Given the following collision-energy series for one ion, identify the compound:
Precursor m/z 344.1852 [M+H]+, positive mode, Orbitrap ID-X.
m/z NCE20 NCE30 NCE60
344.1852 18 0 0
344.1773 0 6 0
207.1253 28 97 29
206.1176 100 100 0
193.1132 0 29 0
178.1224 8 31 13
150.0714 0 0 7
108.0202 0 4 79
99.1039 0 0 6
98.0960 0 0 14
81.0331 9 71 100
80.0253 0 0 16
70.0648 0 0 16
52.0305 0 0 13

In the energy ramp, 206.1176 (C12H16NO2+) starts as the base peak and 81.0331 (C5H5O+) ends as it.
State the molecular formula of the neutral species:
C20H25NO4
Report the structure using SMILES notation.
CCOc1ccc(OCc2ccc(C(=O)N3CCC(C)CC3)o2)cc1
